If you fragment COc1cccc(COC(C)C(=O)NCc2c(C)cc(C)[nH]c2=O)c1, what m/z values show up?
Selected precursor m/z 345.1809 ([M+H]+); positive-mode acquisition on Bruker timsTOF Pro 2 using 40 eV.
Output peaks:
over 30%: 121.065; 136.076
5 to 30%: 91.055; 108.081; 124.076
up to 5%: 77.039; 93.057; 151.087
Ion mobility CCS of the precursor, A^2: 175.4
